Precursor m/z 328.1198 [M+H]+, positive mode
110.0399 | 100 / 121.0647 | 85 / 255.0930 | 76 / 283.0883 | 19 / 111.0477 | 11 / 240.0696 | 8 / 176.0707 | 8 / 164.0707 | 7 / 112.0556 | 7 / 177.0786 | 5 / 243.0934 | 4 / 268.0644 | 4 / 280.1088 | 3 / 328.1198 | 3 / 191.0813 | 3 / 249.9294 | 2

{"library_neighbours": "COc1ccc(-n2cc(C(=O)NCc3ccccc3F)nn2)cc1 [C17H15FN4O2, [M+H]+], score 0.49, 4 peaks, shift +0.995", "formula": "C16H14FN5O2", "smiles": "COc1cccc(CNC(=O)c2nnn(-c3ccc(F)cc3)n2)c1", "instrument": "Orbitrap ID-X", "collision_energy": "NCE 20%"}
